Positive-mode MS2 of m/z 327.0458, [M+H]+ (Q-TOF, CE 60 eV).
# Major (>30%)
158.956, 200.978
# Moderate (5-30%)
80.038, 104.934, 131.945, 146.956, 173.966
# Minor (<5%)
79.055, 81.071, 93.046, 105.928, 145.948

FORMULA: C12H15BrN4O2
SMILES: CC1CC(c2nc(Cn3cc(Br)cn3)no2)CCO1
